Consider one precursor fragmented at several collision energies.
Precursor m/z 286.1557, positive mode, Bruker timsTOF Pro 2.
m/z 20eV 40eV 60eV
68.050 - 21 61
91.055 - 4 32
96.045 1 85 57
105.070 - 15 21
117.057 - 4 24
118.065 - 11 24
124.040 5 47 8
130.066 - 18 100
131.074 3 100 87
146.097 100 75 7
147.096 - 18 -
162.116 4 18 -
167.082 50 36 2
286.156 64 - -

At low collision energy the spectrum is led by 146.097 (C10H12N+); at high energy, 130.066 (C9H8N+) takes over.
{"adduct": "[M+H]+", "fragments": "167.082 C8H11N2O2+, 162.116 C10H14N2+, 146.097 C10H12N+, 131.074 C9H9N+, 130.066 C9H8N+, 124.040 C6H6NO2+, 118.065 C8H8N+, 117.057 C8H7N+", "formula": "C16H19N3O2", "smiles": "Cc1nc(C)c(C(=O)N2CCN(C)c3ccccc3C2)o1", "name": "4-(2,4-dimethyl-1,3-oxazole-5-carbonyl)-1-methyl-2,3,4,5-tetrahydro-1H-1,4-benzodiazepine"}
